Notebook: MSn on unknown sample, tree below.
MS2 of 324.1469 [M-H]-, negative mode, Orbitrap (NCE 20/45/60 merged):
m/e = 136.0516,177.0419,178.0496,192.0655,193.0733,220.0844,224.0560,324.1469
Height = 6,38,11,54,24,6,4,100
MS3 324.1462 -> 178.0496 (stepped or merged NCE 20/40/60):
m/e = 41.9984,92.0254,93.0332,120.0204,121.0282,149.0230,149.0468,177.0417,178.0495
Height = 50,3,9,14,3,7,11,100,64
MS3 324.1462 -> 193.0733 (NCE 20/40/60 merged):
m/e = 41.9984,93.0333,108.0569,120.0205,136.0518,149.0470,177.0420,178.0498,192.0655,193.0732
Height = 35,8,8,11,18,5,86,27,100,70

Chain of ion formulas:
C17H18N5O2- -(C10H12N)-> C7H6N4O2-
C17H18N5O2- -(C9H9N)-> C8H9N4O2-
So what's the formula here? C17H19N5O2. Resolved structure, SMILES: Cn1c(=O)c2[nH]c(CN3CCc4ccccc4C3)nc2n(C)c1=O.
